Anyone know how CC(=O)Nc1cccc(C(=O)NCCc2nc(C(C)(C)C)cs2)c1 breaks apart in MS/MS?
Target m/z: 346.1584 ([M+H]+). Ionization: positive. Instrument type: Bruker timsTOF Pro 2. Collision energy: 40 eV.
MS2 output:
    ProductMz intensity [%]
===========================
       92.050             2
      134.061            11
      152.054             3
      153.061             7
      162.056            30
      168.085           100
      170.081             6
CCS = 188.4
